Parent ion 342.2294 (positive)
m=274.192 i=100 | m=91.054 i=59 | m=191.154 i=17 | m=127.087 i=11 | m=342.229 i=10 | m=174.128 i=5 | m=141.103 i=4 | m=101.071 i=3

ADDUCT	[M+H]+
FORMULA	C19H27N5O
FRAGMENTS	274.192 C16H24N3O+, 191.154 C12H19N2+, 174.128 C12H16N+, 141.103 C7H13N2O+, 127.087 C6H11N2O+, 91.054 C7H7+
DIAGNOSTIC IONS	91.054 = benzyl/tropylium
SMILES	CC(Cn1ccnc1)NC(=O)N1CCN(Cc2ccccc2)CC1C
NAME	(2R)-4-benzyl-N-[1-(1H-imidazol-1-yl)propan-2-yl]-2-methylpiperazine-1-carboxamide
INSTRUMENT	Bruker timsTOF Pro 2
COLLISION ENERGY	20/40/60 eV combined
CCS	177.2
